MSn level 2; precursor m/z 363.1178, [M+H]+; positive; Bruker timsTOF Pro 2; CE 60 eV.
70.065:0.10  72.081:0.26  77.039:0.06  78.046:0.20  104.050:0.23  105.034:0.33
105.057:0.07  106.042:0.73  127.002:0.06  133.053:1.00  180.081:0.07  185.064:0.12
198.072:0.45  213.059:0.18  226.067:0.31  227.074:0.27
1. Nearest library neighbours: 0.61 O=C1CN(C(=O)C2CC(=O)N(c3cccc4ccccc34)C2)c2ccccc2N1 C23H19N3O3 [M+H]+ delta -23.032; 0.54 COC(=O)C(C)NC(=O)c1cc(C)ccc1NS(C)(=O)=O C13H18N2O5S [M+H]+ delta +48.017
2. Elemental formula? C18H19FN2O3S
3. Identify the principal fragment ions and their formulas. 133.053 C8H7NO+; 105.057 C7H7N+; 105.034 C7H5O+; 104.050 C7H6N+; 78.046 C6H6+; 77.039 C6H5+; 72.081 C4H10N+; 70.065 C4H8N+
4. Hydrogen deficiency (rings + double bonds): 10
5. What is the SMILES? Cc1cccc(NS(=O)(=O)c2ccccc2F)c1C(=O)N1CCCC1
